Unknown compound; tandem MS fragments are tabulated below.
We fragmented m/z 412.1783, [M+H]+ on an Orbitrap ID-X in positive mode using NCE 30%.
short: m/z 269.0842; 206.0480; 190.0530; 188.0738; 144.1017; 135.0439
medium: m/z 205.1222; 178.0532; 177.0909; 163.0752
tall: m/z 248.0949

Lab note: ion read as [M+H]+, so M = 412.1783 - 1.0073 = 411.1710 Da.
57 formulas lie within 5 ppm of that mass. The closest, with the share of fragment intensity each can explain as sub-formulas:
C14H30N5O5PS +1.2 ppm, 100%
C20H29NO6S -1.3 ppm, 100%
C18H23F2N5O4 -1.9 ppm, 100%
C13H26FN7O5S +2.4 ppm, 100%
Same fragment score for C20H29NO6S and C18H23F2N5O4; reported formula C20H29NO6S (error -1.3 ppm, RDBE 7).
Product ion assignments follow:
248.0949 C10H18NO4S+, loss of C10H12O2
205.1222 C13H17O2+, loss of C7H13NO4S
178.0532 C6H12NO3S+, loss of C14H18O3
177.0909 C11H13O2+, loss of C9H17NO4S
163.0752 C10H11O2+, loss of C10H19NO4S
144.1017 C7H14NO2+, loss of C13H16O4S
135.0439 C8H7O2+, loss of C12H23NO4S
These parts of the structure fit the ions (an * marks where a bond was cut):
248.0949 *CCCS(=O)(=O)N1CCC(C(=O)OC)CC1
205.1222 *CCCOc1cccc2c1OC(C)(C)C2
177.0909 *COc1cccc2c1OC(C)(C)C2
163.0752 *Oc1cccc2c1OC(C)(C)C2
Annotation: COC(=O)C1CCN(S(=O)(=O)CCCOc2cccc3c2OC(C)(C)C3)CC1, C20H29NO6S
